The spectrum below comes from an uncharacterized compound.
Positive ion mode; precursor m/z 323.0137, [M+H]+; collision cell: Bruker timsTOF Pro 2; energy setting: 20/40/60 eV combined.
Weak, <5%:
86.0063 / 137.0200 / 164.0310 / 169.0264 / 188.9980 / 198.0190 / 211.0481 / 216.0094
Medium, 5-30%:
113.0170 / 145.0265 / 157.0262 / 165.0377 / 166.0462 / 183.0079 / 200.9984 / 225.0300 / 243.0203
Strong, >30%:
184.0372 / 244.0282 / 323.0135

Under [M+H]+, neutral M equals 323.0137 - 1.0073 = 322.0064 Da.
Accurate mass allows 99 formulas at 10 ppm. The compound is C11H9F3N2O2S2 (+2.1 ppm, 7 rings plus double bonds).
My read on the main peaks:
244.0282 C10H7F3N2S+, loss of CH3O2S
243.0203 C10H6F3N2S+, loss of CH4O2S
113.0170 C4H5N2S+, loss of C7H5F3O2S
Identified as CS(=O)(=O)Nc1ncc(Cc2ccc(F)c(F)c2F)s1 (molecular formula C11H9F3N2O2S2).
